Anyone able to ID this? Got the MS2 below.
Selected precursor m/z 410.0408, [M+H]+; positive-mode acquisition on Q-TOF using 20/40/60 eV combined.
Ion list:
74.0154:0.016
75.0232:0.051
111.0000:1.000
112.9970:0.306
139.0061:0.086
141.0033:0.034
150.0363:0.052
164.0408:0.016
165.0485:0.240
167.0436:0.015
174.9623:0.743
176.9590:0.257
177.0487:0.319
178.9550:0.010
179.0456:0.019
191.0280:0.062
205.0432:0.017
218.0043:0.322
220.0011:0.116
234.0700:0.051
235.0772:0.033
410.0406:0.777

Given [M+H]+, one obtains M = 410.0408 - 1.0073 = 409.0335 Da.
Elemental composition C17H16ClN3O3S2 (+3.3 ppm, RDBE 11), picked from 242 formulas within 10 ppm.
The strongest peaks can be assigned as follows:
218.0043 C8H9ClNO2S+, loss of C9H8N2OS
191.0280 C9H7N2OS+, loss of C8H10ClNO2S
177.0487 C9H9N2S+, loss of C8H8ClNO3S
174.9623 C6H4ClO2S+, loss of C11H13N3OS
165.0485 C8H9N2S+, loss of C9H8ClNO3S
150.0363 C8H8NS+, loss of C9H9ClN2O3S
111.0000 C6H4Cl+, loss of C11H13N3O3S2
Hit: N-(4-methyl-1,3-benzothiazol-2-yl)-2-(N-methyl-4-chlorobenzenesulfonamido)acetamide, C17H16ClN3O3S2, s1c(NC(=O)CN(C)S(=O)(=O)c2ccc(Cl)cc2)nc2c(C)cccc12
